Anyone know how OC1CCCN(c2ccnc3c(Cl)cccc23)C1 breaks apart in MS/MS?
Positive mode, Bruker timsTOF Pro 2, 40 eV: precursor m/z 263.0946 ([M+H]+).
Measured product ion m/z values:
strong (>30%): 179.038 [C9H8ClN2+] 191.038 [C10H8ClN2+] 263.096 [C14H16ClN2O+]
medium (5-30%): 164.027 [C9H7ClN+] 203.038 [C11H8ClN2+] 217.054 [C12H10ClN2+] 245.085 [C14H14ClN2+]
CCS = 155.0
